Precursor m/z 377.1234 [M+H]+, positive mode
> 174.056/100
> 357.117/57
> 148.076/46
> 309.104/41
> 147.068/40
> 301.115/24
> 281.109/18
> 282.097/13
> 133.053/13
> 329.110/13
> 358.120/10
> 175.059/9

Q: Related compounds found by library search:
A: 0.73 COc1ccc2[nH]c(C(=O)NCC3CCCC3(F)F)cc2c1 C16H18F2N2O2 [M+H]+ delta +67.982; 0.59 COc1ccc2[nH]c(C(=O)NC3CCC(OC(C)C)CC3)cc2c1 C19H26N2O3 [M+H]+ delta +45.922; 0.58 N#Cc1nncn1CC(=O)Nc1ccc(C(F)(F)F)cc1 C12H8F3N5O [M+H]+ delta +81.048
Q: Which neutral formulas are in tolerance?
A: C10H14F2N10O4 (-1.7 ppm), C18H15F3N4O2 (+3.8 ppm), C14H18F2N4O6 (-8.8 ppm), C19H27Cl2FS (-8.9 ppm); 130 CHNOPSFCl formulas within 10 ppm
Q: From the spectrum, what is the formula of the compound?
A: C18H15F3N4O2
Q: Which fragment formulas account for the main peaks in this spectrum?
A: 357.117 C18H15F2N4O2+
Q: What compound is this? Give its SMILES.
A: c1ccc(-n2cc(C(=O)NCC(F)(F)c3cccc(F)c3)nn2)cc1OC
Q: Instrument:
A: Bruker timsTOF Pro 2
Q: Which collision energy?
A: 20 eV
